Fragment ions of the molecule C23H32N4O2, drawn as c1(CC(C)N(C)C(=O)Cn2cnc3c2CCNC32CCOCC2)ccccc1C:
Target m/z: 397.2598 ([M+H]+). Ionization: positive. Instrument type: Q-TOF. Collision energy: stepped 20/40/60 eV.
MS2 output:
intense, > 30 % | 397.2616 [C23H33N4O2+] 368.2346 [C22H30N3O2+]
moderate, 5–30 % | 338.2240 [C21H28N3O+] 105.0710 [C8H9+] 339.2223 [C20H27N4O+]
faint, ≤ 5 % | 206.1297 [C11H16N3O+] 145.1022 [C11H13+] 133.1022 [C10H13+] 148.0964 350.2238 [C22H28N3O+] 380.2353 [C23H30N3O2+] 147.0930 [C9H11N2+]
